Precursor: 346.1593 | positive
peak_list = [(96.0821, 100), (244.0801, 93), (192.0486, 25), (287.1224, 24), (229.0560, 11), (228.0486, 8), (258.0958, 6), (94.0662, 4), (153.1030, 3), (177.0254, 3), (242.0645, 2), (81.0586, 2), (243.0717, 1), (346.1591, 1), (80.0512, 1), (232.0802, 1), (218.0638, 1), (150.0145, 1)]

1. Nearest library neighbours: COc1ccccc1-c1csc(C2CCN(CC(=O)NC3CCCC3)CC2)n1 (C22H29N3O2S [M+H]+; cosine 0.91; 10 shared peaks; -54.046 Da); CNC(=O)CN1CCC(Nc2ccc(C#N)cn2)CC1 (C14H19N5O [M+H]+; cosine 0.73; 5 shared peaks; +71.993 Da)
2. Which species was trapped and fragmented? [M+H]+
3. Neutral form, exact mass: 345.1511
4. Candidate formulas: C12H22F3N3O5 (+2.5 ppm), C18H23N3O2S (+2.7 ppm), C11H20FN9OS (+7.2 ppm), C19H24NO3P (+7.7 ppm); 59 CHNOPSFCl formulas within 10 ppm
5. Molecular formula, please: C18H23N3O2S
6. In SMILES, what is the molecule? CNC(=O)CN1CCC(c2nc(-c3ccccc3OC)cs2)CC1
7. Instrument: Bruker timsTOF Pro 2
8. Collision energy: 40 eV
9. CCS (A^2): 176.3
